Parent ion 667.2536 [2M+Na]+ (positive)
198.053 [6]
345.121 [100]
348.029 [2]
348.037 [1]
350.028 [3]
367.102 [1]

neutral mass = 322.1317
formula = C19H18N2O3
smiles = O=C(Cc1c[nH]c2ccccc12)NC(Cc1ccccc1)C(=O)O
name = indole-3-acetyl-phenylalanine
instrument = Bruker timsTOF Pro 2
collision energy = 20/40/60 eV combined
ccs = 246.1
